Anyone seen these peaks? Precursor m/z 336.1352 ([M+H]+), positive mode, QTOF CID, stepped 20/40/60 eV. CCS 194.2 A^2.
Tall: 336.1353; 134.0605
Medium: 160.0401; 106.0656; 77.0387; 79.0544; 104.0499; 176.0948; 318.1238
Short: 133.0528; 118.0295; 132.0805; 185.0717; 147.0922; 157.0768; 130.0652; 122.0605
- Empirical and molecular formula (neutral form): C19H17N3O3
- Formula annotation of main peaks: 160.0401 C9H6NO2+; 134.0605 C8H8NO+; 106.0656 C7H8N+; 104.0499 C7H6N+; 77.0387 C6H5+
- What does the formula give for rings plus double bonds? 13
- Suggested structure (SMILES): Cc1ccc2oc(C(=O)Nc3ccc4c(c3)CCCC(=O)N4)cc2n1
